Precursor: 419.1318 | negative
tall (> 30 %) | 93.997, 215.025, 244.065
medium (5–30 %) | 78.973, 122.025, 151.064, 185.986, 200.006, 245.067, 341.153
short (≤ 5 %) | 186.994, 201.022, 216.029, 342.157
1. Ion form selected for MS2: [M-H]-
2. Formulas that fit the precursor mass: C17H28N2O6S2 (+0.5 ppm), C17H20F4N4O4 (-7.1 ppm), C12H26F2N6O4S2 (-8.2 ppm); 199 CHNOPSFCl formulas within 10 ppm
3. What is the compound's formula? C17H28N2O6S2
4. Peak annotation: 341.153 C16H25N2O4S-, 244.065 C10H14NO4S-, 93.997 CH4NO2S-, 78.973 HNO2S-
5. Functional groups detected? sulfonamide; benzene ring
6. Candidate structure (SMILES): CCOc1ccc(S(=O)(=O)NC2CCCCC2NS(C)(=O)=O)cc1OCC
7. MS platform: Bruker timsTOF Pro 2
8. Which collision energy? 40 eV
9. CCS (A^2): 197.5
